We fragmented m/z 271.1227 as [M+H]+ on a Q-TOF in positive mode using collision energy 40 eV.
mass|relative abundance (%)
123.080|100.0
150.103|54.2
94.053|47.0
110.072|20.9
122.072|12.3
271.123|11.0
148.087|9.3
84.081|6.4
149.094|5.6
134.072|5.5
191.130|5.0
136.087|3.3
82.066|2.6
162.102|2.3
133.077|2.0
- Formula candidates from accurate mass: C9H12F2N8 (+0.5 ppm), C11H18N4O2S (+1.4 ppm), C9H23N2O3PS (-4.7 ppm); 22 CHNOPSFCl formulas within 10 ppm
- Deduce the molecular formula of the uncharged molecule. C11H18N4O2S
- Give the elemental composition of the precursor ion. C11H19N4O2S+
- Product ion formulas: 150.103 C8H12N3+, 148.087 C8H10N3+, 122.072 C6H8N3+, 110.072 C5H8N3+, 94.053 C5H6N2+
- Connectivity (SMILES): n1cnc(C)cc1NCC1CCN(S(C)(=O)=O)C1
